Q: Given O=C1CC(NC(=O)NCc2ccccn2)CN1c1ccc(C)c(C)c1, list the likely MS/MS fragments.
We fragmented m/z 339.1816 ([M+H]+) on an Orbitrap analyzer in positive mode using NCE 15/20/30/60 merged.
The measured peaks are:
**Big peaks (over 30%)** 109.0759 [C6H9N2+],110.0600
**Mid-size peaks (5 to 30%)** 135.0552 [C7H7N2O+],160.1122 [C11H14N+],188.1071 [C12H14NO+],205.1336 [C12H17N2O+],339.1814 [C19H23N4O2+]
**Small peaks (up to 5%)** 65.0386,92.0495 [C6H6N+],145.0886 [C10H11N+],146.0965 [C10H12N+],152.0817 [C7H10N3O+]
